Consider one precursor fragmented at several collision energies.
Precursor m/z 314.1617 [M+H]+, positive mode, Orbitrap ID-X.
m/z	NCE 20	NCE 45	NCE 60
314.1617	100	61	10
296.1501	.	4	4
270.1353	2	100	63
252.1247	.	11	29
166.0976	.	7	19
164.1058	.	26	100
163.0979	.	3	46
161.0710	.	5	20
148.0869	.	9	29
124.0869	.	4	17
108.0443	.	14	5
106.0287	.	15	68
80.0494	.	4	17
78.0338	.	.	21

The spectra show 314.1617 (C16H20N5O2+) as the strongest signal at low energy, with 164.1058 (C8H12N4+) taking its place at high energy.
Fragments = 270.1353 C14H16N5O+; 252.1247 C14H14N5+; 166.0976 C8H12N3O+; 164.1058 C8H12N4+; 163.0979 C8H11N4+; 161.0710 C9H9N2O+; 148.0869 C8H10N3+; 124.0869 C6H10N3+
Formula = C16H19N5O2
Smiles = Cc1nc(N2CCOCC2)nc(C)c1NC(=O)c1ccncc1
